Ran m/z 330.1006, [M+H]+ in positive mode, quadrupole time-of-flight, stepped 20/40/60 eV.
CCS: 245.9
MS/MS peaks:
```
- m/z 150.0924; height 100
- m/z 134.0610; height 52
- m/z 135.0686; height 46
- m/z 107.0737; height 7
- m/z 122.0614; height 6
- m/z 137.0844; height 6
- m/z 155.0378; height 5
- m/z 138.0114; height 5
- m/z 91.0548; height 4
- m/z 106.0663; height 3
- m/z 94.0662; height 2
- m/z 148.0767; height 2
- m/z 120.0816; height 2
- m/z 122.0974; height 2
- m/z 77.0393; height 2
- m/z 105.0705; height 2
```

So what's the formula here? C17H16ClN3O2. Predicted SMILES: COc1ccc(C)cc1NCc1nc(-c2cccc(Cl)c2)no1.
